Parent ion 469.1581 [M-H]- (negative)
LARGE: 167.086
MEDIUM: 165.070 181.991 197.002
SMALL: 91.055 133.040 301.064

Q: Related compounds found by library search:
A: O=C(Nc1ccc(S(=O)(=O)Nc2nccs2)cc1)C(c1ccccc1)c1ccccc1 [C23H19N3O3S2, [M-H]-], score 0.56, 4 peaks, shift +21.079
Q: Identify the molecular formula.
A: C28H26N2O3S
Q: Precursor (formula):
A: C28H25N2O3S-
Q: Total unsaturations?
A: 17
Q: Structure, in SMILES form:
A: O=C(Nc1ccc(S(=O)(=O)NCCc2ccccc2)cc1)C(c1ccccc1)c1ccccc1
Q: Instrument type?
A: Orbitrap ID-X
Q: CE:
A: NCE 60
